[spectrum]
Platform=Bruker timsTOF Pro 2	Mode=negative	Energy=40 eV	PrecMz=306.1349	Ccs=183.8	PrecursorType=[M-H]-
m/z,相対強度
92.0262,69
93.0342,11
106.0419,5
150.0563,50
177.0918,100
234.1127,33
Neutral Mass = 307.1420
Formula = C16H21NO5
Fragments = 234.1127 C13H16NO3-, 177.0918 C11H13O2-, 150.0563 C8H8NO2-, 93.0342 C6H5O-, 92.0262 C6H4O-
Smiles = CN(CCC(=O)O)C(=O)c1cccc(OCC2CCCO2)c1
